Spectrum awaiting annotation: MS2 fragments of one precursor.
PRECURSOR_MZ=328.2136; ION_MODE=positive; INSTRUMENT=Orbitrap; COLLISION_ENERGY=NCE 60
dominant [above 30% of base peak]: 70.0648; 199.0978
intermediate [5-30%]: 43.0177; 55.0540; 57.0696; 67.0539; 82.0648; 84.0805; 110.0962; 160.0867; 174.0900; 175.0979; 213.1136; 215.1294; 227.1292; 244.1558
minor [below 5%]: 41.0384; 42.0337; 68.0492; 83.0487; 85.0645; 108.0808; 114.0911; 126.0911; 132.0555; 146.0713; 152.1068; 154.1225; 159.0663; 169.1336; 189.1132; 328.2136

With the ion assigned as [M+H]+, the free molecule has mass 328.2136 - 1.0073 = 327.2063.
Within 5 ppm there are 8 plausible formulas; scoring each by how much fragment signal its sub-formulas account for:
C18H25N5O +1.3 ppm, 100%
C10H29N7O3S +3.3 ppm, 70%
C16H30N3O2P -3.8 ppm, 56%
Most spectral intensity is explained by C18H25N5O; it sits at +1.3 ppm with RDBE 9.
Annotated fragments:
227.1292 C13H15N4+, loss of C5H11NO
199.0978 C11H11N4+, loss of C7H15NO
82.0648 C5H8N+, loss of C13H18N4O
70.0648 C4H8N+, loss of C14H18N4O; pyrrolinium (proline/pyrrolidine immonium)
55.0540 C4H7+, loss of C14H19N5O
Each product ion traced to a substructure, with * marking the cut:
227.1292 *CCC(C*)Nc1nccn2nc(C3CC3)cc12
70.0648 *C1CCN(*)C1
The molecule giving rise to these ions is c1cn2nc(C3CC3)cc2c(NC2CCN(C3CCOCC3)C2)n1 (C18H25N5O).
